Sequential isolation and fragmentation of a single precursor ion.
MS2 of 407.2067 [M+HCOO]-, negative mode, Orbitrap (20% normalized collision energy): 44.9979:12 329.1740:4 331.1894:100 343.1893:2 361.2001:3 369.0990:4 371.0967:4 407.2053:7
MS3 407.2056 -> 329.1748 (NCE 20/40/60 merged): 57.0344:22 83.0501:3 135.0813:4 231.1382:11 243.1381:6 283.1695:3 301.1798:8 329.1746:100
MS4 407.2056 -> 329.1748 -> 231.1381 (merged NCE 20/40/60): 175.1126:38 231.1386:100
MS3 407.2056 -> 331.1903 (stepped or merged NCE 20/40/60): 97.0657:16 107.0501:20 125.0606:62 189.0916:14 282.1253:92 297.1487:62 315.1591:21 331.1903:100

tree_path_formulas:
C22H31O7- -(C2H6O3)-> C20H25O4- -(C5H6O2)-> C15H19O2-
C22H31O7- -(C2H4O3)-> C20H27O4-
1. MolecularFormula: C21H30O5
2. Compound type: Lipids and lipid-like molecules > Steroids and steroid derivatives > Hydroxysteroids
3. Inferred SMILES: CC12CCC(=O)C=C1CCC1C2C(O)CC2(C)C1CCC2(O)C(=O)CO
4. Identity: hydrocortisone
